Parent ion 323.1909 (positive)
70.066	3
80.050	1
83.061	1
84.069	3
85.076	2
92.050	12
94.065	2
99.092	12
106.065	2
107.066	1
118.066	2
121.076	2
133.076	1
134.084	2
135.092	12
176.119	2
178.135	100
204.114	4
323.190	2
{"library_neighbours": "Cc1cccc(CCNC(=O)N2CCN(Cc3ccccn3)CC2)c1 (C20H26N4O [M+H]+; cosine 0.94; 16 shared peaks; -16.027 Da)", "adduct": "[M+H]+", "formula": "C16H26N4OS", "fragments": "204.114 C11H14N3O+, 178.135 C10H16N3+, 135.092 C8H11N2+, 99.092 C5H11N2+, 92.050 C6H6N+", "rdbe": "6", "smiles": "CCC(CSC)NC(=O)N1CCN(Cc2ccccn2)CC1", "instrument": "Bruker timsTOF Pro 2", "collision_energy": "stepped 20/40/60 eV", "ccs": "174.7"}
